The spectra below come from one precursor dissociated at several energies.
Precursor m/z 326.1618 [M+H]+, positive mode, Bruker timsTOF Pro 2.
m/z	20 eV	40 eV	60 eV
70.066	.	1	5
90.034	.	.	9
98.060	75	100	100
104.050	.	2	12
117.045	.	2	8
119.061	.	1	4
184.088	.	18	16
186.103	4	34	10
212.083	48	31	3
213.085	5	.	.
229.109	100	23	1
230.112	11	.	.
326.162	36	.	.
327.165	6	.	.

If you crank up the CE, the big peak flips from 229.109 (C12H13N4O+) to 98.060 (C5H8NO+).
Identify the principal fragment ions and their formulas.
229.109 C12H13N4O+, 212.083 C12H10N3O+, 186.103 C11H12N3+, 184.088 C11H10N3+, 104.050 C7H6N+, 98.060 C5H8NO+
Neutral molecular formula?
C17H19N5O2
So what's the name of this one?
4-(3-cyclopropyl-1H-1,2,4-triazol-5-yl)-N-(1-methyl-5-oxopyrrolidin-3-yl)benzamide
Tentative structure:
CN1CC(NC(=O)c2ccc(-c3nc(C4CC4)n[nH]3)cc2)CC1=O
